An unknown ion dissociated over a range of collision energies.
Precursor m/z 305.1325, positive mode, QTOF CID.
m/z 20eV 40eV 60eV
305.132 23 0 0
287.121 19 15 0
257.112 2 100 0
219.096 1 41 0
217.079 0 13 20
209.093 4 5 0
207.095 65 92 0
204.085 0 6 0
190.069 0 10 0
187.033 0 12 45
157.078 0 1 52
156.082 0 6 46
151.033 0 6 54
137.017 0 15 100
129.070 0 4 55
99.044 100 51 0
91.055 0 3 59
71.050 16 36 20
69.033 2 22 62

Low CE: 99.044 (C5H7O2+) most intense. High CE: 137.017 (C6H5N2S+) most intense.
Q: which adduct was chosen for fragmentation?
[M+H]+
Neutral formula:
C16H20N2O2S
Give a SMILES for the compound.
N#Cc1c(NC(=O)C2CCOC2)sc2c1CCCCCC2
